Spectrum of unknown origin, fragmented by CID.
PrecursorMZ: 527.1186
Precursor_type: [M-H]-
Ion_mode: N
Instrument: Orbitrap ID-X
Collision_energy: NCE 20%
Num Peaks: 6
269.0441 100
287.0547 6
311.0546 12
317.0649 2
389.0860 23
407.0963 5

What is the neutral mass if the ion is [M-H]-? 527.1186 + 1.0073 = 528.1259 Da.
Of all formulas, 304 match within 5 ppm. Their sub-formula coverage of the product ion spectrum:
C21H25ClN4O10 -0.1 ppm, 100%
C20H25N4O11P +0.3 ppm, 100%
C25H19F3N4O6 +0.4 ppm, 100%
C26H24O12 -1.7 ppm, 100%
Parsimony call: C26H24O12 (-1.7 ppm, RDBE 15) beats C21H25ClN4O10, which covers the fragments equally but needs more heteroatom kinds.
How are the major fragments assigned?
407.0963 C19H19O10-, loss of C7H4O2
389.0860 C19H17O9-, loss of C7H6O3
311.0546 C17H11O6-, loss of C9H12O6
287.0547 C15H11O6-, loss of C11H12O6
269.0441 C15H9O5-, loss of C11H14O7
Q: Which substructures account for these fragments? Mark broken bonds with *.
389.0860 *C1C(c2c(O)cc(O)c(C(=O)c3ccc(O)cc3)c2O)OC(CO)C(O)C1O
What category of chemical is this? Organic oxygen compounds > Organooxygen compounds > Carbohydrates and carbohydrate conjugates
Structure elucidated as C(O)C1OC(c2c(O)cc(O)c(C(=O)c3ccc(O)cc3)c2O)C(OC(=O)c2ccc(O)cc2)C(O)C1O; its formula is C26H24O12.
